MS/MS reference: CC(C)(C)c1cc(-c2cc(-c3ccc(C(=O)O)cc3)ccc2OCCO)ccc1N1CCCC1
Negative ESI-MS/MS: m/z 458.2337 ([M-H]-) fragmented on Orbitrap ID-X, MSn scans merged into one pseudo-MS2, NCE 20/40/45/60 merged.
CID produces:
x:458.236; ab:1.00; ann:C29H32NO4- | x:401.198; ab:0.15; ann:C26H27NO3- | x:370.216; ab:0.07; ann:C26H28NO- | x:369.208; ab:0.37 | x:311.130; ab:0.06
